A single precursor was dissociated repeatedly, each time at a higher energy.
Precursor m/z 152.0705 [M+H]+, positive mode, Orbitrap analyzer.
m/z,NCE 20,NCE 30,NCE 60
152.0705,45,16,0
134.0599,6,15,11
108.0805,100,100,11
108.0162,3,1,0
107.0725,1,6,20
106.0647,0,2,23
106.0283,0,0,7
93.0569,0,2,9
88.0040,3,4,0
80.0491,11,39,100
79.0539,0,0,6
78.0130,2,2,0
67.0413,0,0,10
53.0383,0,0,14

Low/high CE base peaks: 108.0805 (C7H10N+) / 80.0491 (C5H6N+).
Give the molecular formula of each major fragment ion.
134.0599 C8H8NO+; 108.0805 C7H10N+; 107.0725 C7H9N+; 106.0647 C7H8N+; 80.0491 C5H6N+; 67.0413 C4H5N+
Elemental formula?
C8H9NO2
Structure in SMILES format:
O=C(O)c1cc2n(c1)CCC2
